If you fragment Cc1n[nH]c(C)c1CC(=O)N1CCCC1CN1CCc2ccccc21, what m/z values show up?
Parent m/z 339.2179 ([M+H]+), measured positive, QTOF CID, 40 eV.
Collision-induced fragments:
84.082:142 109.077:259 112.077:196 137.072:36 190.135:45 220.145:999
Collision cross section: 181.9
